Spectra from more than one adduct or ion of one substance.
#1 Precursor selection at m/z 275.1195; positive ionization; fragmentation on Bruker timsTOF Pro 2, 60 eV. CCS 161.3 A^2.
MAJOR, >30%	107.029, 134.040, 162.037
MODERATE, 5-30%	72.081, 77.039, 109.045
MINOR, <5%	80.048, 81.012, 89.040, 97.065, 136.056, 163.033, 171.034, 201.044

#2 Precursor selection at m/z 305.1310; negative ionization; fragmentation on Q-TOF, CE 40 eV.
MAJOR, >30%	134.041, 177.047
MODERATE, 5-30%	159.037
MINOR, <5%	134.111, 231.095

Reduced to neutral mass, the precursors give 306.1384 from 275.1195 as [M+H-CH3OH]+, 306.1383 from 305.1310 as [M-H]-.
Q: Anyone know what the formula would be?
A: C16H19FN2O3
Q: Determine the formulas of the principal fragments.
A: from the [M-H]- precursor, 231.095 C13H12FN2O-, 177.047 C9H6FN2O-, 159.037 C9H4FN2-, 134.041 C8H5FN-
Q: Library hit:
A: methyl 3-[(6-fluoro-1H-indol-3-yl)formamido]-3-methylpentanoate
Q: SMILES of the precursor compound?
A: CCC(C)(CC(=O)OC)NC(=O)c1c[nH]c2cc(F)ccc12
